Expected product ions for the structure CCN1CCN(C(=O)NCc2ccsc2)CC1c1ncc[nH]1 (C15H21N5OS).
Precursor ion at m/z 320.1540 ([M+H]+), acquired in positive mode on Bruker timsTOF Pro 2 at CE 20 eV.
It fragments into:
Peak m/z   Abund
---------------------
181.145    1.00
252.117    0.96
113.108    0.56
320.154    0.30
155.106    0.25
254.114    0.07
69.045     0.07
209.111    0.06
207.124    0.03
Ion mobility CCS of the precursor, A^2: 172.1
